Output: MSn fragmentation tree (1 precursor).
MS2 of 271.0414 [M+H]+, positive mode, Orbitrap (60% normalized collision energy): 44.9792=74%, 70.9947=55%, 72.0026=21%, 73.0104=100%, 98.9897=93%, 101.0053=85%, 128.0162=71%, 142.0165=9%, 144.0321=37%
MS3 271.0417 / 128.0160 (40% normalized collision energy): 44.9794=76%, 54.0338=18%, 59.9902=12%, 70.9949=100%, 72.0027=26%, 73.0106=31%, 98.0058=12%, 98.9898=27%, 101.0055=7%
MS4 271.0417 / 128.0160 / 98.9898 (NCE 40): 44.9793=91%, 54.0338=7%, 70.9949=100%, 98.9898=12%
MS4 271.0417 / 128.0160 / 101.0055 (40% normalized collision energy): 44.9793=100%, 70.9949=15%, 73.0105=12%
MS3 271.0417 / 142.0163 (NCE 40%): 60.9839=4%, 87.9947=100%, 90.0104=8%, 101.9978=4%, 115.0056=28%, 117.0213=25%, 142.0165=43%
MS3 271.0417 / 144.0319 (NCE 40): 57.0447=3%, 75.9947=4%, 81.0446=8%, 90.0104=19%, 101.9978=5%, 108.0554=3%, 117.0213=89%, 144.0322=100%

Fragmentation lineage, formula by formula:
C10H12ClN4OS+, minus C5H6ClN3 gives C5H6NOS+, minus CH3N gives C4H3OS+
C10H12ClN4OS+, minus C5H6ClN3 gives C5H6NOS+, minus CHN gives C4H5OS+
C10H12ClN4OS+, minus C5H7NOS gives C5H5ClN3+
C10H12ClN4OS+, minus C5H5NOS gives C5H7ClN3+
formula	C10H11ClN4OS
smiles	COc1nscc1CN(C)c1ncncc1Cl
